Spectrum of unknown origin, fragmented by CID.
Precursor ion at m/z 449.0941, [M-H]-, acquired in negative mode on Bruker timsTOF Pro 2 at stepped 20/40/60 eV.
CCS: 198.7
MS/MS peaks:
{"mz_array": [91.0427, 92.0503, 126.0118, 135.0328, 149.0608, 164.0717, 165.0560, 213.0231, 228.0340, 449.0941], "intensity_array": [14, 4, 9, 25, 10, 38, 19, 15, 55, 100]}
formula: C21H23ClN2O5S
name: ethyl 4-({4-[(4-chlorophenyl)carbamoyl]piperidin-1-yl}sulfonyl)benzoate
smiles: CCOC(=O)c1ccc(S(=O)(=O)N2CCC(C(=O)Nc3ccc(Cl)cc3)CC2)cc1
